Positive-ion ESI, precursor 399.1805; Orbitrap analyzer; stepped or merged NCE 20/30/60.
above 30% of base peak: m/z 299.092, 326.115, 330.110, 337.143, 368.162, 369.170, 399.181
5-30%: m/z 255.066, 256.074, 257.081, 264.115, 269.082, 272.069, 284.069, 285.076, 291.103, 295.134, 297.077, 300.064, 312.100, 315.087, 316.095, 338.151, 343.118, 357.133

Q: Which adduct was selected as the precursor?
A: [M+H-H2O]+
Q: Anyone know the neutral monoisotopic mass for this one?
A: 416.1835
Q: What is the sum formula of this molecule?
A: C23H28O7
Q: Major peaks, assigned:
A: 369.170 C22H25O5+; 368.162 C22H24O5+; 330.110 C18H18O6+
Q: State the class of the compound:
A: Hydrolyzable tannins
Q: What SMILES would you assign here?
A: COc1cc2c(c(OC)c1OC)-c1c(cc3c(c1OC)OCO3)CC(C)C(C)(O)C2
Q: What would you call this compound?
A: Schisandrol B
Q: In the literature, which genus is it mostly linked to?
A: Schisandra
